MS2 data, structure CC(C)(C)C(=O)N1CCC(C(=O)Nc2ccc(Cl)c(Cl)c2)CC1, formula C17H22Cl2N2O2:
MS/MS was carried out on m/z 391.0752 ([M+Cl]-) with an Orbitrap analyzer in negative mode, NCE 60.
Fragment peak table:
41.9980|2% (CNO-); 93.0339|14% (C6H5O-); 100.0761|31% (C5H10NO-); 101.0601|2%; 159.9716|100% (C6H4Cl2N-); 166.1227|12% (C10H16NO-); 168.1385|5% (C10H18NO-); 194.1174|9% (C11H16NO2-); 254.0137|3% (C12H10Cl2NO-); 355.0977|17% (C17H21Cl2N2O2-)
